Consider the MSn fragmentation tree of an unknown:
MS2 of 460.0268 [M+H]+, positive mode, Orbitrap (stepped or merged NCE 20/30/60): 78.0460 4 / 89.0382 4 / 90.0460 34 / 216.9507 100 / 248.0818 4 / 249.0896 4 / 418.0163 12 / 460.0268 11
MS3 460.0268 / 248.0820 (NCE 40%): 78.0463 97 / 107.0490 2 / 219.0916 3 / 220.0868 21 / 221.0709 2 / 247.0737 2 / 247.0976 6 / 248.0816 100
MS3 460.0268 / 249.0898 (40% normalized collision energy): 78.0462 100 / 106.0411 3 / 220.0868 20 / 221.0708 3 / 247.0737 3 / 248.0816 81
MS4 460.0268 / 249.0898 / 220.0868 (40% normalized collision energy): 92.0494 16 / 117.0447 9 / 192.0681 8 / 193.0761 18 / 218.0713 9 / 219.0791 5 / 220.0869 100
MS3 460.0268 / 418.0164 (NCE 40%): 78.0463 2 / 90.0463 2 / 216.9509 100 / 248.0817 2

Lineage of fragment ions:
C18H15IN5O2+, minus C2H2O gives C16H13IN5O+
Q: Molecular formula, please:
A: C18H14IN5O2
Q: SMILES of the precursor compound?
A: CC(=O)Nc1nonc1-c1nc2ccccc2n1Cc1cccc(I)c1
